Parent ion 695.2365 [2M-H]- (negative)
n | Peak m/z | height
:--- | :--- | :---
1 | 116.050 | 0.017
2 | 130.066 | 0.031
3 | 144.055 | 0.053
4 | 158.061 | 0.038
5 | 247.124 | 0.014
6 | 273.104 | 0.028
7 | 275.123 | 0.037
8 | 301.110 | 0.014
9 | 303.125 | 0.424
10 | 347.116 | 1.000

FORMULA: C19H16N4O3
RDBE: 14
NAME: 2-[4-(1H-1,2,3-triazol-1-yl)benzoyl]-1,2,3,4-tetrahydroisoquinoline-3-carboxylic acid
SMILES: c1cn(-c2ccc(C(=O)N3Cc4ccccc4CC3C(=O)O)cc2)nn1
INSTRUMENT: Bruker timsTOF Pro 2
COLLISION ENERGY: stepped 20/40/60 eV
CCS: 254.9
